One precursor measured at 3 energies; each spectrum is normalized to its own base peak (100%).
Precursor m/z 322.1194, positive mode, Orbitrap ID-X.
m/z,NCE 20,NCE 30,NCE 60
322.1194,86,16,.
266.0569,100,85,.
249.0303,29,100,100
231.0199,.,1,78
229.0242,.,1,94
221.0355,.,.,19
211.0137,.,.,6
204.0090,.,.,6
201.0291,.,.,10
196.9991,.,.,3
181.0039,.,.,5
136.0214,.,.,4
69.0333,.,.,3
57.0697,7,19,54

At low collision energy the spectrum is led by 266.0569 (C9H11F3N3OS+); at high energy, 249.0303 (C9H8F3N2OS+) takes over.
1. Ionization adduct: [M+H]+
2. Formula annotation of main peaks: 266.0569 C9H11F3N3OS+; 249.0303 C9H8F3N2OS+; 231.0199 C9H6F3N2S+; 229.0242 C9H7F2N2OS+; 221.0355 C8H8F3N2S+; 201.0291 C8H7F2N2S+; 57.0697 C4H9+
3. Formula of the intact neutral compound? C13H18F3N3OS
4. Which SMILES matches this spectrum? CC(C)(C)NC(=O)C1CCN(c2nc(C(F)(F)F)cs2)C1
5. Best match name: N-tert-butyl-1-[4-(trifluoromethyl)-1,3-thiazol-2-yl]pyrrolidine-3-carboxamide
